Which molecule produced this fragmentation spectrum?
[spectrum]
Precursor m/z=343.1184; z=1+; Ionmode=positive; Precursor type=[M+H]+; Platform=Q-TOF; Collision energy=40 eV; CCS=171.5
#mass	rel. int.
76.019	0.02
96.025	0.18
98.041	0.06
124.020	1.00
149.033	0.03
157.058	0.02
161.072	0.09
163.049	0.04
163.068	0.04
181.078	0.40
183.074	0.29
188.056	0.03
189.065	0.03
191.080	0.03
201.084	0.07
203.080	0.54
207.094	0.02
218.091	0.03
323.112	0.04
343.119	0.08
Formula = C15H14F4N4O
Groups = amide, pyridine, piperidine, imidazole, trifluoromethyl, aryl fluoride
Smiles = O=C(c1ccncc1F)N1CCCC(c2ncc(C(F)(F)F)[nH]2)C1
